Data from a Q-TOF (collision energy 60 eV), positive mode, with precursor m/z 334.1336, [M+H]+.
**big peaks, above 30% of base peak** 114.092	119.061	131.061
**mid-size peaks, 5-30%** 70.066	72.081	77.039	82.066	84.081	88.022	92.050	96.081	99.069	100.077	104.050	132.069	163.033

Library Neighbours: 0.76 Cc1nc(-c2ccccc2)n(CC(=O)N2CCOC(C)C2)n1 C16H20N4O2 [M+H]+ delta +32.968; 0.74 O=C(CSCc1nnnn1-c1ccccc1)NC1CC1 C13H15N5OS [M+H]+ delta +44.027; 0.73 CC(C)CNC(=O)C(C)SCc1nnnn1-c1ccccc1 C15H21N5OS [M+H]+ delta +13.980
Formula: C15H19N5O2S
Precursor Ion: C15H20N5O2S+
Diagnostic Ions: 100.077 = methylene-morpholinium; 77.039 = phenyl
Smiles: CC1CN(C(=O)CSCc2nnnn2-c2ccccc2)CCO1
